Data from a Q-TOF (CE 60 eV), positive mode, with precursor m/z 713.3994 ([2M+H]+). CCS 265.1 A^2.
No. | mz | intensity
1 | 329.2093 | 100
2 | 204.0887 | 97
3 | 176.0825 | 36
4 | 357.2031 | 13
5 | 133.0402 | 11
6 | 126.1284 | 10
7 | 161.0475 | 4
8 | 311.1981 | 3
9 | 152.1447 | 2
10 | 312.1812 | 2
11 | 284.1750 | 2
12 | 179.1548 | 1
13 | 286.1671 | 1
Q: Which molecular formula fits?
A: C18H24N6O2
Q: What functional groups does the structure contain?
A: amide, lactam, pyridine, piperazine
Q: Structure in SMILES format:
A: Cn1nnc2cc(C(=O)N3CCNC(=O)C3CC3CCCCC3)cnc21
